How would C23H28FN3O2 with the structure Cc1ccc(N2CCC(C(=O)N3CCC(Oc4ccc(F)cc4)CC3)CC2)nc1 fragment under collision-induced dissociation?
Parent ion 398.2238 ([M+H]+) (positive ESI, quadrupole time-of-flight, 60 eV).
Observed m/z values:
185.1076, 9 | 175.1234, 16 | 173.1079, 16 | 147.0921, 32 | 135.0922, 15 | 121.0766, 100 | 109.0765, 8 | 92.0501, 18
CCS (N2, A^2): 203.0
